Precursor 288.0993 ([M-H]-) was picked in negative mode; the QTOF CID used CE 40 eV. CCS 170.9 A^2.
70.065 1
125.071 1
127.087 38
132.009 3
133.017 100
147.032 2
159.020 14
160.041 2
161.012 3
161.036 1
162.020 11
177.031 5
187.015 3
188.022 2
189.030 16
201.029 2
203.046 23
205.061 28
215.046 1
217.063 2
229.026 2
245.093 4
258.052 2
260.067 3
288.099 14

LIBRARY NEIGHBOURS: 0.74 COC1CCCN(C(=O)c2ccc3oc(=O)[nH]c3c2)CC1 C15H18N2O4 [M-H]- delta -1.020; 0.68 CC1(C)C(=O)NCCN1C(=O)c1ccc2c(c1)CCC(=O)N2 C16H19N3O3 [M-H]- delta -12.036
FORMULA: C14H15N3O4
PRECURSOR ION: C14H14N3O4-
FRAGMENTS: 205.061 C10H9N2O3-, 133.017 C7H3NO2-, 127.087 C6H11N2O-
SMILES: CCN(C(=O)c1ccc2oc(=O)[nH]c2c1)C1CCNC1=O
